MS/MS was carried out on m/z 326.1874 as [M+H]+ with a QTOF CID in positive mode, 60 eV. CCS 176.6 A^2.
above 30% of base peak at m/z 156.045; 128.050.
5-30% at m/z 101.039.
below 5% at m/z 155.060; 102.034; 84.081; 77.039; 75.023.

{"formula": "C19H23N3O2", "smiles": "CC(C)C(=O)N1CCC(NC(=O)c2cccc3cccnc23)CC1"}
